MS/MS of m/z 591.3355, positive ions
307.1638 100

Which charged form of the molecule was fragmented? [2M+Na]+. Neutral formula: C14H24N2O4. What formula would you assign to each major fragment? 307.1638 C14H24N2NaO4+. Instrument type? Bruker timsTOF Pro 2. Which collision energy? 20/40/60 eV combined. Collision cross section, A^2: 255.1.
